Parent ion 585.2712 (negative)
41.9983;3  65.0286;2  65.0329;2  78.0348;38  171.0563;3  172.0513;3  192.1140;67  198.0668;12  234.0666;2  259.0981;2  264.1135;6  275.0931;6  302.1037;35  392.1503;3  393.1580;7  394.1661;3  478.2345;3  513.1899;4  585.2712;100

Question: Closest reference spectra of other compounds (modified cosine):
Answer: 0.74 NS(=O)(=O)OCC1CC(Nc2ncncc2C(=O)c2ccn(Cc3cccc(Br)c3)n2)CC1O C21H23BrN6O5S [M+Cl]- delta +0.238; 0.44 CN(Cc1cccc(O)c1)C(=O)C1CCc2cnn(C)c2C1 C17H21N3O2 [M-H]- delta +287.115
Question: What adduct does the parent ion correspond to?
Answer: [M-H]-
Question: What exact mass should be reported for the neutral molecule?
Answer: 586.2805
Question: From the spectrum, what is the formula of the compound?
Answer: C34H34N8O2
Question: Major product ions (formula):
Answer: 302.1037 C17H12N5O-; 275.0931 C16H11N4O-; 264.1135 C16H14N3O-; 192.1140 C10H14N3O-; 78.0348 C5H4N-
Question: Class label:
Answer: Benzene and substituted derivatives / Anilides
Question: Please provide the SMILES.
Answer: Cc1ccc(NC(=O)c2ccc(CN(CCN(C)C)C(=O)c3cccnc3)cc2)cc1Nc1nccc(-c2cccnc2)n1
Question: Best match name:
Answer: PDGFRalpha kinase inhibitor 1
Question: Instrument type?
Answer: Orbitrap ID-X, MSn scans merged into one pseudo-MS2
Question: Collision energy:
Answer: merged NCE 20/40/45/60
